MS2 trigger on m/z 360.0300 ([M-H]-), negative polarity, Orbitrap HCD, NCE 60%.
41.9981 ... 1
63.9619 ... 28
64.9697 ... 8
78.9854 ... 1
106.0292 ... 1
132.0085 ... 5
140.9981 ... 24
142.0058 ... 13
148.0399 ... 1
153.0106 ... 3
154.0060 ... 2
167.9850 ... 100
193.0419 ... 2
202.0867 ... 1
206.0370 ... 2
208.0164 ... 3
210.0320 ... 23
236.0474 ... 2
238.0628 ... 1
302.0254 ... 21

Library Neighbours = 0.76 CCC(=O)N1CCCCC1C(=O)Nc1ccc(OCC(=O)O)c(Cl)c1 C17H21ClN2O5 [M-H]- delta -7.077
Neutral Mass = 361.0387
Formula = C14H16ClNO6S
Precursor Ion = C14H15ClNO6S-
Fragments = 302.0254 C12H13ClNO4S-, 210.0320 C10H9ClNO2-, 167.9850 C7H3ClNO2-, 142.0058 C6H5ClNO-, 63.9619 O2S-
Smiles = O=C(O)COc1ccc(NC(=O)CC2CCS(=O)(=O)C2)cc1Cl
Name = 2-{2-chloro-4-[2-(1,1-dioxo-1lambda6-thiolan-3-yl)acetamido]phenoxy}acetic acid
